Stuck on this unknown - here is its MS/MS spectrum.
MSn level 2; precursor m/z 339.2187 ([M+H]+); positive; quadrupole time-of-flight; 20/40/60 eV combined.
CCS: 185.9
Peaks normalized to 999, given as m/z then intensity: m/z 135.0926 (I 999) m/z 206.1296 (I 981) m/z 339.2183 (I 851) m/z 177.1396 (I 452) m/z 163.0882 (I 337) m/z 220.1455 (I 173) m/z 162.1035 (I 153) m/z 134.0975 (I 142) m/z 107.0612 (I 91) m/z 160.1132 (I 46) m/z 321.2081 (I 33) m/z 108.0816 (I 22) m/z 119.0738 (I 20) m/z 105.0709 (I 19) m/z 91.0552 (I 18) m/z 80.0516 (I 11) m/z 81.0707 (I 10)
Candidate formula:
C20H26N4O
Annotation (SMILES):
CN1CCN(C(=O)Cc2n[nH]c3c2CCCC3)C(c2ccccc2)C1
